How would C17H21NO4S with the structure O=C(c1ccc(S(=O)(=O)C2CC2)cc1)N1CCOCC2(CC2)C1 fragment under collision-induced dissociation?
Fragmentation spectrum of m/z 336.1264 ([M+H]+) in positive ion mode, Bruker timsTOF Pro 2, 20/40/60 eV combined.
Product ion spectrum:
Peak m/z	intensity
89.006	0.16
93.034	0.09
104.026	0.09
110.097	0.05
121.029	0.52
147.068	0.08
209.027	1.00
252.069	0.43
253.056	0.40
336.127	0.65
Collision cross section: 183.6
